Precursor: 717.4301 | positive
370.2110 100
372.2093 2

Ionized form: [2M+Na]+
Exact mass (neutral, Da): 347.2209
Which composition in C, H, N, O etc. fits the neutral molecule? C19H29N3O3
Precursor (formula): C38H58N6NaO6+
Instrument: Bruker timsTOF Pro 2
CE: 20/40/60 eV combined
Collision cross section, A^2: 275.0
